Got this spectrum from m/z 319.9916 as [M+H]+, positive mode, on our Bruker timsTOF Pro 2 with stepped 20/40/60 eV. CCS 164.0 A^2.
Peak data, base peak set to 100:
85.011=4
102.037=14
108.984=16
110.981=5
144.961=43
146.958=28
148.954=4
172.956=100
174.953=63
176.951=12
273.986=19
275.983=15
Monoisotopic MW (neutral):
318.9837
Deduce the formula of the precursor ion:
C12H12Cl2NO3S+
Annotation, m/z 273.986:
C11H10Cl2NOS+
What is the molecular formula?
C12H11Cl2NO3S
Calc. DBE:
7
Which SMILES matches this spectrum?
O=C(NC1(C(=O)O)CCSC1)c1cc(Cl)ccc1Cl
